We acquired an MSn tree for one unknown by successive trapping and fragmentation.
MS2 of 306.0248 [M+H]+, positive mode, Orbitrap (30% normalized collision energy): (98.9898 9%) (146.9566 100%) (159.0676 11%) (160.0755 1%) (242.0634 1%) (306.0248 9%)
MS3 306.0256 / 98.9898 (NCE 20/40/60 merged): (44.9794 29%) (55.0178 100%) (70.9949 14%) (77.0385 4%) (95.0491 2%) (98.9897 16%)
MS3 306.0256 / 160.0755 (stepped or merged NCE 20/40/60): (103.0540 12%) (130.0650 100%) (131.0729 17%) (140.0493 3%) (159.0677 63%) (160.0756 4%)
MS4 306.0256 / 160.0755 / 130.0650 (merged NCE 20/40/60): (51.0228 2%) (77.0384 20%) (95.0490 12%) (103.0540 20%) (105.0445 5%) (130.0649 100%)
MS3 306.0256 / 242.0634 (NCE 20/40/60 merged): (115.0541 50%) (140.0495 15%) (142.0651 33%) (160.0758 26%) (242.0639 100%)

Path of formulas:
C14H12NO3S2+, minus C4H2O2S2 gives C10H10NO+, minus CH2O gives C9H8N+
- Give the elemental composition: C14H11NO3S2
- Tentative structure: Cc1cc(=O)n(S(=O)(=O)c2cccs2)c2ccccc12
